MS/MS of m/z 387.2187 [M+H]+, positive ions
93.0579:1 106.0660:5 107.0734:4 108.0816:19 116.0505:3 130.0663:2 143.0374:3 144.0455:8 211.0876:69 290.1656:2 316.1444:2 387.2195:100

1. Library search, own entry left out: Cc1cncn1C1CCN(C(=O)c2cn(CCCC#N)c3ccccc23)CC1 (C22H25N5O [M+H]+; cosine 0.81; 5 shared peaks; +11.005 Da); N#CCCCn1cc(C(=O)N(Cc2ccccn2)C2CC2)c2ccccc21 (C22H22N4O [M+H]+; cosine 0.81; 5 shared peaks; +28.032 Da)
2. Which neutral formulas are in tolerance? C21H27FN4O2 (-1.0 ppm), C24H26N4O (+2.0 ppm), C19H32FN2O3P (-5.3 ppm); 64 CHNOPSFCl formulas within 10 ppm
3. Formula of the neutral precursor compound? C24H26N4O
4. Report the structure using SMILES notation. Cc1ccc(CN(CC2CC2)C(=O)c2cn(CCCC#N)c3ccccc23)cn1
5. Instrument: Bruker timsTOF Pro 2
6. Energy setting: stepped 20/40/60 eV
7. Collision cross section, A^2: 194.4
